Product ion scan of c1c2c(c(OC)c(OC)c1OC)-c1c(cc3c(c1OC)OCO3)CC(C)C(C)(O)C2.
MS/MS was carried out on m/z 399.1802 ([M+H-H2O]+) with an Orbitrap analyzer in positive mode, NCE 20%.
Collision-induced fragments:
HIGH (30-100%) at m/z 330.109, 368.161, 369.169, 399.180.
MID (5-30%) at m/z 331.117, 337.143, 343.118, 357.133.
